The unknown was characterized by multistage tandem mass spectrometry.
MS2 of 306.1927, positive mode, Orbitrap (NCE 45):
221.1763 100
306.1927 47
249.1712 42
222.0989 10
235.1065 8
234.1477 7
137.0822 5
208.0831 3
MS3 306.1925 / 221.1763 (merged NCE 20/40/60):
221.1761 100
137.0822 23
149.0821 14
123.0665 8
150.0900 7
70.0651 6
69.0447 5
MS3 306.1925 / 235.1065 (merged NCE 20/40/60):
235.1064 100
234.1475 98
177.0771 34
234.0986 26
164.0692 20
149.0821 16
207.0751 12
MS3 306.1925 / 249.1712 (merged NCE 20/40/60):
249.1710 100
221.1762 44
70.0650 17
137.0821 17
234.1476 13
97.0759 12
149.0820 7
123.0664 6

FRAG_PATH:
C15H24N5O2+, minus C5H11 gives C10H13N5O2+
adduct	[M+H]+
formula	C15H23N5O2
smiles	CCCCCN1CCCn2c1nc1c2c(=O)n(C)c(=O)n1C
